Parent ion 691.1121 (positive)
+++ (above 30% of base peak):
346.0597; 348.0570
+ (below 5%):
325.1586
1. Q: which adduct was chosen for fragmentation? [2M+H]+
2. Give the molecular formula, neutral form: C16H12ClN3O4
3. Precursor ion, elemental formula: C32H25Cl2N6O8+
4. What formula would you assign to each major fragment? 346.0597 C16H13ClN3O4+
5. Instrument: Bruker timsTOF Pro 2
6. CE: 20 eV
7. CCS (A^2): 243.8
